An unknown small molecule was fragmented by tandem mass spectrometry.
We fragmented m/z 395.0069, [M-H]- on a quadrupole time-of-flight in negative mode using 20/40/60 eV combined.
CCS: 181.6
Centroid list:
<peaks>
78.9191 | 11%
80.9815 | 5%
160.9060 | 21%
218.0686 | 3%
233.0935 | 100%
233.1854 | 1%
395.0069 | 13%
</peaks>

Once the [M-H]- adduct is accounted for, M = 395.0069 + 1.0073 = 396.0142 Da.
Elemental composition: C16H17BrN2O3S, -0.4 ppm, RDBE 9.
Fragment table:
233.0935 C12H13N2O3-, loss of C4H3BrS
160.9060 C4H2BrS-, loss of C12H14N2O3
80.9815 C4HS-, loss of C12H15BrN2O3
78.9191 Br-, loss of C16H16N2O3S; bromide
Which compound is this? 2-[(5-bromothiophen-2-yl)formamido]-N-[(3-methoxyphenyl)methyl]propanamide, C16H17BrN2O3S, SMILES COc1cccc(CNC(=O)C(C)NC(=O)c2ccc(Br)s2)c1.
